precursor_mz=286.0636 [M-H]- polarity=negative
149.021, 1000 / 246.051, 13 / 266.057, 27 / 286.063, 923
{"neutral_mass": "287.0704", "formula": "C12H12F3N3S", "rdbe": "7", "smiles": "c1cc(CNc2nc(C(F)(F)F)c[nH]2)ccc1SC", "instrument": "Bruker timsTOF Pro 2", "collision_energy": "20 eV", "ccs": "164.4"}
